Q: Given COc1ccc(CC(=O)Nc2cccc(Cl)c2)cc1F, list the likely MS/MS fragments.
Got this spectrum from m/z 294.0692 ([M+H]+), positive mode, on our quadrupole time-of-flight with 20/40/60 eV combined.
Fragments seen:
DOMINANT: m/z 93.058 139.056 294.070
INTERMEDIATE: m/z 77.039 96.038 105.034 128.027
CCS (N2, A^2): 169.6
